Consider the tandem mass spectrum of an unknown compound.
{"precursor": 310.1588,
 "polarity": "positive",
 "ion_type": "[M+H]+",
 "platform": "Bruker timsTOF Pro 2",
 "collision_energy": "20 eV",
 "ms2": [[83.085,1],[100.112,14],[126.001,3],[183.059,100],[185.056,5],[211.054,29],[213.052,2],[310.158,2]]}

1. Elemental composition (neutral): C15H23N3O2S
2. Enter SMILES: Cc1cc(C(=O)NC(C)(C)C(=O)NCC2CCCC2)ns1
